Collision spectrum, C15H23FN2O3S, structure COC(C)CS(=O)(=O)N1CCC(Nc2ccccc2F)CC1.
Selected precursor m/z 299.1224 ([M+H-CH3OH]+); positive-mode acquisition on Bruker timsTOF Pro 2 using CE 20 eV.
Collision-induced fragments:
#1 m/z:82.066 intensity:12 annotation:C5H8N+
#2 m/z:112.055 intensity:9 annotation:C6H7FN+
#3 m/z:124.112 intensity:92
#4 m/z:130.032 intensity:14 annotation:C5H8NOS+
#5 m/z:134.027 intensity:12 annotation:C4H8NO2S+
#6 m/z:146.027 intensity:71 annotation:C5H8NO2S+
#7 m/z:188.075 intensity:100 annotation:C8H14NO2S+
#8 m/z:299.123 intensity:57 annotation:C14H20FN2O2S+
CCS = 161.7
